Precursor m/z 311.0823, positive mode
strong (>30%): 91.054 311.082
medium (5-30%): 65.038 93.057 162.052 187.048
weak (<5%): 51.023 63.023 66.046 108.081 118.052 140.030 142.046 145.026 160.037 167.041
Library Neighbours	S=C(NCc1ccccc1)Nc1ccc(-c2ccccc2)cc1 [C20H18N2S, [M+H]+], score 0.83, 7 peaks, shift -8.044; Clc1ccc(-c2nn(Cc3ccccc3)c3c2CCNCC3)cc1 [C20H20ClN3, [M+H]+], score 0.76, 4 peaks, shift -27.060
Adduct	[M+H]+
Candidate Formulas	C15H13F3N2S (-0.4 ppm), C9H12F6N2O3 (-0.6 ppm), C11H17Cl2FN4O (-4.3 ppm); 34 CHNOPSFCl formulas within 5 ppm
Formula	C15H13F3N2S
Smiles	FC(F)(F)c1cccc(NC(=S)NCc2ccccc2)c1
Instrument	Orbitrap ID-X, MSn scans merged into one pseudo-MS2
Collision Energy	merged NCE 15/20/30/40/60
